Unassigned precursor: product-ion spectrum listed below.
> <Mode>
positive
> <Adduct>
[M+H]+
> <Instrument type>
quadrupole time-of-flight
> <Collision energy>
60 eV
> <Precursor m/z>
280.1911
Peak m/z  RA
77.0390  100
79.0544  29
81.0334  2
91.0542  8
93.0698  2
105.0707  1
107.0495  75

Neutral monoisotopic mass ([M+H]+): 280.1911 - 1.0073 = 279.1838 Da
Note: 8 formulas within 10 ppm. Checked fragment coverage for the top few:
C9H25N7OS -1.1 ppm, 0%
C16H25NO3 +1.4 ppm, 100%
C14H22FN5 -7.5 ppm, 100%
Explained-intensity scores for C16H25NO3 and C14H22FN5 are indistinguishable; the molecular formula is C16H25NO3 (+1.4 ppm, RDBE 5).
Candidate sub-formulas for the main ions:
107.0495 C7H7O+, loss of C9H19NO2
91.0542 C7H7+, loss of C9H19NO3; benzyl/tropylium
79.0544 C6H7+, loss of C10H19NO3
77.0390 C6H5+, loss of C10H21NO3; phenyl
Best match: 3-methyl-2-({[3-(2-methylpropoxy)phenyl]methyl}amino)butanoic acid (C16H25NO3), SMILES CC(C)COc1cccc(CNC(C(=O)O)C(C)C)c1
